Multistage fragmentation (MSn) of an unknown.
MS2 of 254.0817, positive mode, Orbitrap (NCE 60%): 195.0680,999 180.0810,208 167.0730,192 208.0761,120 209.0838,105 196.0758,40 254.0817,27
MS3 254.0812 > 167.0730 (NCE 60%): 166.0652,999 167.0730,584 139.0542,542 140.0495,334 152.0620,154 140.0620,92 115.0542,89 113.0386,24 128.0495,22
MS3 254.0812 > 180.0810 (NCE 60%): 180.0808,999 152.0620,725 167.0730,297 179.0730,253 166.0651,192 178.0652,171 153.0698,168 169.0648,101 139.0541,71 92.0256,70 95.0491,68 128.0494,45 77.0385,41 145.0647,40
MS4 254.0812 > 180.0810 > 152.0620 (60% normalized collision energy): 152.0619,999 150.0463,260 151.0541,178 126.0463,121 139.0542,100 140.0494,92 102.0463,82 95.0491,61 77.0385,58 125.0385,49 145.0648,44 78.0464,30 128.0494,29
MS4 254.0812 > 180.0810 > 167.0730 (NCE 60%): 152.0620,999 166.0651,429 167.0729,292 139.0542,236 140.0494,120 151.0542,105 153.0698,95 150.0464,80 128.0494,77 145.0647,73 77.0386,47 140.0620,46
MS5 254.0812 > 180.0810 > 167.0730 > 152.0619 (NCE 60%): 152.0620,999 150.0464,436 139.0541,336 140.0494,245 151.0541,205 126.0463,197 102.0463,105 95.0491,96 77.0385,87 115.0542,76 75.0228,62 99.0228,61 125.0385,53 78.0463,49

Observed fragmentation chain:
C15H12NO3+ -(C3H3O3)-> C12H9N+
C15H12NO3+ -(C2H2O3)-> C13H10N+ -(CH2N)-> C12H8+
C15H12NO3+ -(C2H2O3)-> C13H10N+ -(CH)-> C12H9N+ -(HN)-> C12H8+
Adduct	[M+H]+
Formula	C15H11NO3
Smiles	O=C(O)Cn1c2ccccc2c(=O)c2ccccc21
Name	Cridanimod
